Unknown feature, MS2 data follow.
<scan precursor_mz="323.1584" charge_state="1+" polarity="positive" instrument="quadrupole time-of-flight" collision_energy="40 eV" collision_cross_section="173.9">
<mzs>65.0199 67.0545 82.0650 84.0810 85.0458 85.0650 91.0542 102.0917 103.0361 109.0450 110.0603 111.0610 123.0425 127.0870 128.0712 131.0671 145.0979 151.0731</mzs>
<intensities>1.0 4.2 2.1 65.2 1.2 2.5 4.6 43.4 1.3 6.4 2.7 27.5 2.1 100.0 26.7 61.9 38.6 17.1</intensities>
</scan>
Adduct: [M+H]+
Neutral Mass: 322.1504
Precursor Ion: C14H22F3N2O3+
Fragments: 131.0671 C7H9F2+; 127.0870 C6H11N2O+; 84.0810 C5H10N+
Formula: C14H21F3N2O3
Rdbe: 4
Groups: ester; urea; pyrrolidine; trifluoromethyl
Smiles: NC(=O)N1CCCC1COC(=O)C1CCCC(C(F)(F)F)C1
